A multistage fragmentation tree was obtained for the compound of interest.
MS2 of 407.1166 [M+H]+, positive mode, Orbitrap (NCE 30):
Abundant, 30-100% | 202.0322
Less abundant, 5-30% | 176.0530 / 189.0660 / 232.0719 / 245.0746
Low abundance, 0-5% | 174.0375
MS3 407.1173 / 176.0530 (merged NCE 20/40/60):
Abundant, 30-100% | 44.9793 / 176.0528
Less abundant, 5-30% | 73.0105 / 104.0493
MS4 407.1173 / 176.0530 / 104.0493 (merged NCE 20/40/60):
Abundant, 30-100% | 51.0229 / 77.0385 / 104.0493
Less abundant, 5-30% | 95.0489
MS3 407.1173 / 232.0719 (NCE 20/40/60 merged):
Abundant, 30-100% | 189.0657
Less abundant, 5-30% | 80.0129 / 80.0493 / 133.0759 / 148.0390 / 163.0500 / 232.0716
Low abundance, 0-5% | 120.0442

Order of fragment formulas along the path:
C21H19N4O3S+, minus C11H9N3O3 gives C10H10NS+
C21H19N4O3S+, minus C10H9NS gives C11H10N3O3+
formula	C21H18N4O3S
smiles	Cc1nc(-c2ccccc2)sc1C(=O)NCCn1nc(-c2ccco2)ccc1=O
